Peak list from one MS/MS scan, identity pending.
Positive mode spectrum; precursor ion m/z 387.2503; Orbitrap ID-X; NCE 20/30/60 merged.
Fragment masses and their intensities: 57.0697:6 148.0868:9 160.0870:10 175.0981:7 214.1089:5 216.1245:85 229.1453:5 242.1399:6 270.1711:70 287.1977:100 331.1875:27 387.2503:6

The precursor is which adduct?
[M+H]+
Assigned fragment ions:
331.1875 C16H23N6O2+, 287.1977 C15H23N6+, 270.1711 C15H20N5+, 216.1245 C11H14N5+, 175.0981 C9H11N4+, 160.0870 C9H10N3+, 148.0868 C8H10N3+, 57.0697 C4H9+
m/z 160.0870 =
C9H10N3+
Which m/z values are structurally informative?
57.0697 = butyl cation
Molecular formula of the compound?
C20H30N6O2
Can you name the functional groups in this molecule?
carbamate, piperidine, pyrazole
What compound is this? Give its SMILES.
Cc1nn(-c2nccnc2N2CCC(NC(=O)OC(C)(C)C)CC2)c(C)c1C
